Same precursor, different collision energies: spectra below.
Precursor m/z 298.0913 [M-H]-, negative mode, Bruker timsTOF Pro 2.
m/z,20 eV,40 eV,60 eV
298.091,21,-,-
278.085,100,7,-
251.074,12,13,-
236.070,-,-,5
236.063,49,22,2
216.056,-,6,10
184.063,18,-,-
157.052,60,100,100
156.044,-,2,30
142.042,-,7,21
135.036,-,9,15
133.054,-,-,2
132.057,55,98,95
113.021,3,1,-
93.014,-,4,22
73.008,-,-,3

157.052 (C8H5N4-) becomes the base peak at high energy, while 278.085 (C15H9FN5-) holds that role at low energy.
{"fragments": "278.085 C15H9FN5-; 236.063 C14H7FN3-; 216.056 C14H6N3-; 184.063 C9H6N5-; 157.052 C8H5N4-; 156.044 C8H4N4-; 142.042 C8H4N3-; 93.014 C6H2F-", "formula": "C15H11F2N5", "smiles": "NC1=Nc2nc3ccccc3n2C(c2ccc(F)cc2F)N1"}
